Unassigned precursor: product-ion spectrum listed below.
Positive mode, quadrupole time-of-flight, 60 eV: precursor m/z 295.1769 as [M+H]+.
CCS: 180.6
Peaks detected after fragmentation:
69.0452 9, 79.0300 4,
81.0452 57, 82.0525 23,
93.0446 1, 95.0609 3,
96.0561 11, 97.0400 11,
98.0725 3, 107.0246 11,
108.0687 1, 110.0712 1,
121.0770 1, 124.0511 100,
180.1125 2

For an [M+H]+ ion, the uncharged species has mass 295.1769 - 1.0073 = 294.1696 Da.
14 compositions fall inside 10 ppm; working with C14H22N4O3 (+1.5 ppm; RDBE 6).
Peak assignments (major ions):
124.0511 C5H6N3O+, loss of C9H17NO2
107.0246 C5H3N2O+, loss of C9H20N2O2
97.0400 C4H5N2O+, loss of C10H18N2O2
96.0561 C4H6N3+, loss of C10H17NO3
82.0525 C4H6N2+, loss of C10H17N2O3
81.0452 C4H5N2+, loss of C10H18N2O3
79.0300 C4H3N2+, loss of C10H20N2O3
69.0452 C3H5N2+, loss of C11H18N2O3
Annotated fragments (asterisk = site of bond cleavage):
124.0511 *C(=O)Nc1cnn(*)c1C
96.0561 *Nc1cnn(*)c1C
82.0525 *c1cnn(*)c1C
81.0452 *c1cnn(*)c1C
The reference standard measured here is (1r,3r)-3-{[(1-butyl-5-methyl-1H-pyrazol-4-yl)carbamoyl]amino}cyclobutane-1-carboxylic acid, C14H22N4O3, CCCCn1ncc(NC(=O)NC2CC(C(=O)O)C2)c1C.
